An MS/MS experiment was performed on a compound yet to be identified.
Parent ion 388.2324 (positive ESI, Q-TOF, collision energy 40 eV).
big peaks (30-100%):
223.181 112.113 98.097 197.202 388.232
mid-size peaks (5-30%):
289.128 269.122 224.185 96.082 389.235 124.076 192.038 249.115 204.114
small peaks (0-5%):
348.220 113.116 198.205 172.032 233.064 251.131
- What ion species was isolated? [M+H]+
- Which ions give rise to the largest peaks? 223.181 C13H23N2O+; 112.113 C7H14N+; 98.097 C6H12N+
- What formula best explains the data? C18H28F3N5O
- Sum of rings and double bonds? 6
- Putative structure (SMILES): C1CC(CN2CCC(C)CC2)CN(C(=O)Nc2cnn(C)c2C(F)(F)F)C1
